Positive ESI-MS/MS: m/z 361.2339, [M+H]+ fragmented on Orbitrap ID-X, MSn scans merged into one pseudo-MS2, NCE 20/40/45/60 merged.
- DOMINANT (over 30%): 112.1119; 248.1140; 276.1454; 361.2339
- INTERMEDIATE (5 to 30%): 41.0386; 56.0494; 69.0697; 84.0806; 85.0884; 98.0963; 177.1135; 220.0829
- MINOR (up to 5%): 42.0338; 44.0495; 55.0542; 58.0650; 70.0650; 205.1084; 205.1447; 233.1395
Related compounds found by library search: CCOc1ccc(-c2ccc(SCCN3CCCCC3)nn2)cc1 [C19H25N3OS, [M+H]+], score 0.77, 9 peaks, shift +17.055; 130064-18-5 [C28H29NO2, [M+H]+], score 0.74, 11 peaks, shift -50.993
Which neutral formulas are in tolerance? C13H28F4N6O (+1.5 ppm), C18H28N6O2 (-2.1 ppm), C10H30ClFN10O (-2.9 ppm), C19H37O2PS (+4.0 ppm); 15 CHNOPSFCl formulas within 5 ppm
State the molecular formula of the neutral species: C18H28N6O2
MS2 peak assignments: 276.1454 C13H18N5O2+; 248.1140 C11H14N5O2+; 220.0829 C9H10N5O2+; 112.1119 C7H14N+; 98.0963 C6H12N+; 84.0806 C5H10N+; 56.0494 C3H6N+; 41.0386 C3H5+
Identify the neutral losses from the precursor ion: C5H11N (piperidine) to 276.1454
Diagnostic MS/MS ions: 84.0806 = tetrahydropyridinium (piperidine type)
Predicted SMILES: c1(=O)[nH]c(=O)n(C)c2nc(N3CCCCC3)n(CCN3CCCCC3)c12
